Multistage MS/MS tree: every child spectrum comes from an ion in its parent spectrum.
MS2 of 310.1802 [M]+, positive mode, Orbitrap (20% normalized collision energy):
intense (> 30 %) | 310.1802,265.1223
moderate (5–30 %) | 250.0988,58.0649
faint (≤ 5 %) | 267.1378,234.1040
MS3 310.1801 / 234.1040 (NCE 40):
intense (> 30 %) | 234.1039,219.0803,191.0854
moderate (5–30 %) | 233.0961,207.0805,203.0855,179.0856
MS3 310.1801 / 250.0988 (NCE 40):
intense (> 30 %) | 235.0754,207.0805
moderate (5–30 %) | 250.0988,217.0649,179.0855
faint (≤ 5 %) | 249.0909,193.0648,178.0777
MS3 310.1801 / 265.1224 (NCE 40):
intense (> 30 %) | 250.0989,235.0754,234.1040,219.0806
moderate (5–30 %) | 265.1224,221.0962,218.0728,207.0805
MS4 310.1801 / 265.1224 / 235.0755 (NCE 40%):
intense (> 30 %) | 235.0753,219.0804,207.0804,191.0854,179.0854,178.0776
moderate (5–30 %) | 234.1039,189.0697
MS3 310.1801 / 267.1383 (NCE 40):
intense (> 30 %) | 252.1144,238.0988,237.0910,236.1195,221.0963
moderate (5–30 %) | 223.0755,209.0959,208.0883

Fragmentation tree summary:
C20H24NO2+, minus C3H10NO gives C17H14O+
C20H24NO2+, minus C3H10N gives C17H14O2+
C20H24NO2+, minus C2H7N gives C18H17O2+, minus C2H6 gives C16H11O2+
C20H24NO2+, minus C2H5N gives C18H19O2+
{"formula": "C20H24NO2+", "smiles": "COc1cc2c3c(c1OC)-c1ccccc1CC3[N+](C)(C)CC2", "name": "N-Methylnuciferine"}
